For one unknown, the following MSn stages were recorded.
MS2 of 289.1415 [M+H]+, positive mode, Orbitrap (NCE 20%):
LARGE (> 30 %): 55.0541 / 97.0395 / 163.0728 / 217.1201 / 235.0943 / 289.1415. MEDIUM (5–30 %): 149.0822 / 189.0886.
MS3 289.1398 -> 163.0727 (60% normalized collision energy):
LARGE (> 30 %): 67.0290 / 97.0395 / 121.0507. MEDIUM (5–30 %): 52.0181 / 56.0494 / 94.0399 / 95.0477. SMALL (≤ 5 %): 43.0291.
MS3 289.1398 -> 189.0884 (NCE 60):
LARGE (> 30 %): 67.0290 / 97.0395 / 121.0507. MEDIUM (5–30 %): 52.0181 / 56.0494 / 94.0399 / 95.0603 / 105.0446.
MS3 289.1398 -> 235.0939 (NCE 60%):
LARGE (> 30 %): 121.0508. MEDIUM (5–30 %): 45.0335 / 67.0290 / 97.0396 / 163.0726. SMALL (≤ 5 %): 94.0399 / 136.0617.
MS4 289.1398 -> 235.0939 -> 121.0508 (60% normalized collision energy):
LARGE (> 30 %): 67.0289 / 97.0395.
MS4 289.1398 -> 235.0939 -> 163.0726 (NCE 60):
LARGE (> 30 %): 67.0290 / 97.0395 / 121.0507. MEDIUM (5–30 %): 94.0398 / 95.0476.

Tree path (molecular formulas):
C13H17N6O2+ -(C7H10O2)-> C6H7N6+
C13H17N6O2+ -(C5H8O2)-> C8H9N6+
C13H17N6O2+ -(C4H6)-> C9H11N6O2+ -(C4H6N2O2)-> C5H5N4+
C13H17N6O2+ -(C4H6)-> C9H11N6O2+ -(C3H4O2)-> C6H7N6+
Predicted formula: C13H16N6O2. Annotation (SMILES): CC(OCC1CC1)C(=O)Nc1ncnn1-c1ncccn1.
